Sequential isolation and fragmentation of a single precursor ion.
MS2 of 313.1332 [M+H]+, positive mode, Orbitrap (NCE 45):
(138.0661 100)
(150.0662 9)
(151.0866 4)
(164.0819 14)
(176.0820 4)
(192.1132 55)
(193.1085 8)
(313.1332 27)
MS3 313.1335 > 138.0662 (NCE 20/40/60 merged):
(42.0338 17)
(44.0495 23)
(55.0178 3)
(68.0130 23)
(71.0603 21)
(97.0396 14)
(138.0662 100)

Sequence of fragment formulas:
C13H21N4O3S+ -(C7H13NO2S)-> C6H8N3O+
Which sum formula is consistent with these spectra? C13H20N4O3S. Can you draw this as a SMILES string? COc1cc(N2CCC(NS(=O)(=O)C3CC3)CC2)ncn1.
